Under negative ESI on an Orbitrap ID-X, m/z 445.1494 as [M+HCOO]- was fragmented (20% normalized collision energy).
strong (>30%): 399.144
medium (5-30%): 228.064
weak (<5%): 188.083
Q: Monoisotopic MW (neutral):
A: 400.1511
Q: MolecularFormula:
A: C21H19F3N4O
Q: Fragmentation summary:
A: 399.144 C21H18F3N4O-; 228.064 C11H9F3NO-
Q: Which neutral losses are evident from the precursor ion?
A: CH2O2 (formic acid from the adduct) to 399.144
Q: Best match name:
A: N-[(5-methyl-1H-1,2,4-triazol-3-yl)(phenyl)methyl]-2-[4-(trifluoromethyl)phenyl]cyclopropane-1-carboxamide
Q: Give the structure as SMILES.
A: Cc1nc(C(NC(=O)C2CC2c2ccc(C(F)(F)F)cc2)c2ccccc2)n[nH]1
